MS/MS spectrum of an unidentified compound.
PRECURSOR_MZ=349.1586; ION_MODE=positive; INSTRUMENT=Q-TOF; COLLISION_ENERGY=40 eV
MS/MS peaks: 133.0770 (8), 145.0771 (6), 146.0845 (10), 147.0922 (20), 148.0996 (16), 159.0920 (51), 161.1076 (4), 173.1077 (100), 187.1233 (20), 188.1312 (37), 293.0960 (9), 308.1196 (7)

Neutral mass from [M+H]+: 349.1586 - 1.0073 = 348.1513 Da.
Taking C18H24N2O3S from the 68 candidates at 10 ppm (+1.6 ppm error, RDBE 8).
MS2 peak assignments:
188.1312 C12H16N2+, loss of C6H9O3S
187.1233 C12H15N2+, loss of C6H10O3S
173.1077 C11H13N2+, loss of C7H12O3S
159.0920 C10H11N2+, loss of C8H14O3S
148.0996 C9H12N2+, loss of C9H13O3S
147.0922 C9H11N2+, loss of C9H14O3S
146.0845 C9H10N2+, loss of C9H15O3S
Fragment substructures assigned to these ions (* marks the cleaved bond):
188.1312 *N1CCN(C2CC2)c2c(C)cccc21
187.1233 *N1CCN(C2CC2)c2c(C)cccc21
173.1077 *c1cccc2c1N(C1CC1)CCN2*
148.0996 *N1CCN(*)c2c(C)cccc21
This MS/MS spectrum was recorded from Cc1cccc2c1N(C1CC1)CCN2C(=O)C1CCCCS1(=O)=O, which has the formula C18H24N2O3S.
